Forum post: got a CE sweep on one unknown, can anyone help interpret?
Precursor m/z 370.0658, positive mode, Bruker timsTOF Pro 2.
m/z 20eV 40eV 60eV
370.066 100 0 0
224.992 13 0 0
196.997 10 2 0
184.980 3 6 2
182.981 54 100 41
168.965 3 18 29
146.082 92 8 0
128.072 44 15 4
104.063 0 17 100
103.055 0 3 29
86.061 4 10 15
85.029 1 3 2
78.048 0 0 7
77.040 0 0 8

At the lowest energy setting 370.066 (C16H21BrNO4+) is the base peak; at the highest, 104.063 (C8H8+) is.
Question: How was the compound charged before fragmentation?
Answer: [M+H]+
Question: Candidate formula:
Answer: C16H20BrNO4
Question: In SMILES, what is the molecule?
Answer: C(=O)(CC(C)c1ccccc1Br)N1CCOC(CC(=O)O)C1
